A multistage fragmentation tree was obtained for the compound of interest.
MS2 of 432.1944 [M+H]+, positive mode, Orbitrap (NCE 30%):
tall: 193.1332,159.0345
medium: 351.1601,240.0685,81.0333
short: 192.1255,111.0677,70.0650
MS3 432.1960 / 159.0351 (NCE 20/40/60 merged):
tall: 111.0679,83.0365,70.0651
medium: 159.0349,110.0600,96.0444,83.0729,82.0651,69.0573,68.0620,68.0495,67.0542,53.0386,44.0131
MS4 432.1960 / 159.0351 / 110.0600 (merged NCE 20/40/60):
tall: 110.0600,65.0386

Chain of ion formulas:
C22H30N3O4S+, minus C16H21N2O2 gives C6H9NO2S+, minus HOS gives C6H8NO+
{"formula": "C22H29N3O4S", "class": "Organic oxygen compounds > Organooxygen compounds > Ethers", "name": "lafutidine", "smiles": "c1(C[S+]([O-])CC(=O)NCC=CCOc2cc(CN3CCCCC3)ccn2)ccco1"}
